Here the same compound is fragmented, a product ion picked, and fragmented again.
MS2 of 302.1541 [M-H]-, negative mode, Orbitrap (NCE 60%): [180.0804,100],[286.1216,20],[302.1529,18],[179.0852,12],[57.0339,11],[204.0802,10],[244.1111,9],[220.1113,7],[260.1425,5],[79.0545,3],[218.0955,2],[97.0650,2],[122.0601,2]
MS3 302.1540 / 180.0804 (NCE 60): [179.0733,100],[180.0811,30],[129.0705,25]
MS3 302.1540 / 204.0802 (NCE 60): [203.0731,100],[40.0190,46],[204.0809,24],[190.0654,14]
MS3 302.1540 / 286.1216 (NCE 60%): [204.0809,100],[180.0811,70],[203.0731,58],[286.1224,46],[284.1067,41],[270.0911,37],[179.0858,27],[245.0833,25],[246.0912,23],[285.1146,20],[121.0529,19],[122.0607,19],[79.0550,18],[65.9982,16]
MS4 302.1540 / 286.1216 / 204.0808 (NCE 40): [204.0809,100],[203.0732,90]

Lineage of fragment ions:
C21H20NO-, minus CH4 gives C20H16NO-, minus C5H6O gives C15H10N-
What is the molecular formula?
C21H21NO
Deduced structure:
CC1(C)CC(=O)C=C(Nc2ccc3c(c2)Cc2ccccc2-3)C1
